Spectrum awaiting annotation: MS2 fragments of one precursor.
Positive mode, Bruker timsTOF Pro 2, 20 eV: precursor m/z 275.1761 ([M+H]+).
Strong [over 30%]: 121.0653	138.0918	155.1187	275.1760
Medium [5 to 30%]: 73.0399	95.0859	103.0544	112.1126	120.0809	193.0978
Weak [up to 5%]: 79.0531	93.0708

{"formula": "C16H22N2O2", "smiles": "O=C(NCCC1=CCCC1)NC(CO)c1ccccc1"}
